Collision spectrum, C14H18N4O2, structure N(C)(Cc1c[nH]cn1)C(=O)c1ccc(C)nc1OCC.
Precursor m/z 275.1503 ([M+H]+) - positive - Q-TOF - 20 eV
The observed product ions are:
81.045 | 2
109.076 | 6
136.040 | 13
149.071 | 3
164.071 | 100
167.082 | 6
195.113 | 79
